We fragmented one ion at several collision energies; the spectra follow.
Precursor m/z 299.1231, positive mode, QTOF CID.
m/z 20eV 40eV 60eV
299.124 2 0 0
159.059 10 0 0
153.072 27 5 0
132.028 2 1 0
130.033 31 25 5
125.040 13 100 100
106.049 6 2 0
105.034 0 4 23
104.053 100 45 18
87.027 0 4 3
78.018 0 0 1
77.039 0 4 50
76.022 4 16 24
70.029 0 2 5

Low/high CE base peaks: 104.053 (C4H10NS+) / 125.040 (C7H6FO+).
{"adduct": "[M+H]+", "formula": "C14H19FN2O2S", "smiles": "CCOc1ccc(CNC(=O)N2CCSCC2)cc1F"}
